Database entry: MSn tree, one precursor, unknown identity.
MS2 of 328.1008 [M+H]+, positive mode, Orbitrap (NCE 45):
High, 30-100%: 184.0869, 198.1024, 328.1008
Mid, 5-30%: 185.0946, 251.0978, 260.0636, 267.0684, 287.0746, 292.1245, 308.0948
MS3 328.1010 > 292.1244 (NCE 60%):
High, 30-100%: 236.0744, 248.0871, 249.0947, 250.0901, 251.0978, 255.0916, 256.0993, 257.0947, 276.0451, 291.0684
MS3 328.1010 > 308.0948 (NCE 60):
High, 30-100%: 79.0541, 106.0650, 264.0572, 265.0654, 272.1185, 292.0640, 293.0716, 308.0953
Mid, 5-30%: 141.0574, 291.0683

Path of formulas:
C18H16ClFN3+ -(ClH)-> C18H15FN3+
C18H16ClFN3+ -(FH)-> C18H15ClN3+
Formula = C18H15ClFN3
Smiles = Cc1ccc2c(c1)-c1cc(C)nn1C(c1c(F)cccc1Cl)N2
